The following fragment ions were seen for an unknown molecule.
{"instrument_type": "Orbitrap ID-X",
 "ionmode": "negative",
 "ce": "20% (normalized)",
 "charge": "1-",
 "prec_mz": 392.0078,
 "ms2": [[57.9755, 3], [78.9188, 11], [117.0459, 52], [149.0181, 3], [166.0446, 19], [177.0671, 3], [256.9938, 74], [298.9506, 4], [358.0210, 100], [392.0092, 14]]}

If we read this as [M-H]-, the neutral should be 392.0078 + 1.0073 = 393.0151 Da.
The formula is C16H16BrN3O2S (+1.1 ppm, RDBE 10).
Diagnostic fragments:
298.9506 C10H8BrN2O2S-, loss of C6H7N
256.9938 C9H10BrN2O2-, loss of C7H5NS
166.0446 C7H8N3S-, loss of C9H7BrO2
78.9188 Br-, loss of C16H15N3O2S; bromide
Which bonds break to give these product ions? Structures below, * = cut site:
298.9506 *C(=S)NNC(=O)Cc1ccc(OC)c(Br)c1
256.9938 *NNC(=O)Cc1ccc(OC)c(Br)c1
166.0446 *NNC(=S)Nc1ccccc1
Final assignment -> 1-[[2-(3-bromo-4-methoxyphenyl)acetyl]amino]-3-phenylthiourea, C16H16BrN3O2S, COc1ccc(CC(=O)NNC(=S)Nc2ccccc2)cc1Br
